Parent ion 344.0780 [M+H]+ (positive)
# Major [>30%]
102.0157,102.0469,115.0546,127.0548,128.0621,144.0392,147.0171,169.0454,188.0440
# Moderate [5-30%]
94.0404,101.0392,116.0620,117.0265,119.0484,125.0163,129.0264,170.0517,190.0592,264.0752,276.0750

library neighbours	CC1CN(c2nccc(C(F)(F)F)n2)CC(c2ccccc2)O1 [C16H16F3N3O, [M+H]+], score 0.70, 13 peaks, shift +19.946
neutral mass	343.0699
formula	C15H13ClF3N3O
smiles	FC(F)(F)c1ccnc(N2CCOC(c3cccc(Cl)c3)C2)n1
instrument	Bruker timsTOF Pro 2
collision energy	60 eV
ccs	174.8
